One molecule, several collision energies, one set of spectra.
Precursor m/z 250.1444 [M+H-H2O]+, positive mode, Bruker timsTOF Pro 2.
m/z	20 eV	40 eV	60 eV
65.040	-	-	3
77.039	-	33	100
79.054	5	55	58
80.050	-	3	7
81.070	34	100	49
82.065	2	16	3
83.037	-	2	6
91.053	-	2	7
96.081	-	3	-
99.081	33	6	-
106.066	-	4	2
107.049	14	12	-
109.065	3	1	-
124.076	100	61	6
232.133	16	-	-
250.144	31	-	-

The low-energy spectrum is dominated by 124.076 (C7H10NO+), the high-energy spectrum by 77.039 (C6H5+).
Q: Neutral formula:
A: C14H21NO4
Q: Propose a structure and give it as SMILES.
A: CCC1CCC(C(=O)NC2CC2C2CC2C(=O)O)O1
